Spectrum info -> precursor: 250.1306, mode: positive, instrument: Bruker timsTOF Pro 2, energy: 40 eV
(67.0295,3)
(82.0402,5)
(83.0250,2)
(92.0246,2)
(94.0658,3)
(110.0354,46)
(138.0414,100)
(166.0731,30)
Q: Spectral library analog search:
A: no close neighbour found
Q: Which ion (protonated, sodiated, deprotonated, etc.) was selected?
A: [M+H]+
Q: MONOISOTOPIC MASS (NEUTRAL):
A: 249.1226
Q: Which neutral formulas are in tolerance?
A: C8H16FN5O3 (-1.6 ppm), C11H15N5O2 (+3.0 ppm), C6H15F4N5O (+8.2 ppm); 8 CHNOPSFCl formulas within 10 ppm
Q: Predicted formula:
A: C11H15N5O2
Q: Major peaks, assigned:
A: 166.0731 C6H8N5O+; 138.0414 C4H4N5O+
Q: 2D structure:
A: CCn1nnc2c(=O)n(CC3(O)CCC3)cnc21
Q: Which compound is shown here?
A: 3-ethyl-6-[(1-hydroxycyclobutyl)methyl]-3H,6H,7H-[1,2,3]triazolo[4,5-d]pyrimidin-7-one
